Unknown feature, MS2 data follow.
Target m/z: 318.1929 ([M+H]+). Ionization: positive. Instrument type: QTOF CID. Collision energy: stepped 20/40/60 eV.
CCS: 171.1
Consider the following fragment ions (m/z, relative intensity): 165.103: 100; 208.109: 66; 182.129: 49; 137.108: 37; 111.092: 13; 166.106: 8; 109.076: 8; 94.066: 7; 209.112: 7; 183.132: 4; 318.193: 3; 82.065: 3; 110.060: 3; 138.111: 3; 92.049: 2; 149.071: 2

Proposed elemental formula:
C16H23N5O2
Compound:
1-[(5,6-diethyl-3-oxo-2,3-dihydropyridazin-4-yl)methyl]-3-[2-(1H-pyrrol-1-yl)ethyl]urea
Proposed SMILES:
CCc1n[nH]c(=O)c(CNC(=O)NCCn2cccc2)c1CC
